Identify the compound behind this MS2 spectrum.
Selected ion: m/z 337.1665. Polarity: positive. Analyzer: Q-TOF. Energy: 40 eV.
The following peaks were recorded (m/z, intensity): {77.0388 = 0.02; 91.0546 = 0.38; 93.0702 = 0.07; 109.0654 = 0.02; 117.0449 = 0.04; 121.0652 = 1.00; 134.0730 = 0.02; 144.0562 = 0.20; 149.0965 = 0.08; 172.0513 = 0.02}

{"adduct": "[M+H]+", "neutral_mass": "336.1586", "precursor_ion": "C19H21N4O2+", "formula": "C19H20N4O2", "smiles": "COc1ccccc1C(C)CNC(=O)c1cccc(-n2cccn2)n1", "name": "N-[2-(2-methoxyphenyl)propyl]-6-(1H-pyrazol-1-yl)pyridine-2-carboxamide"}
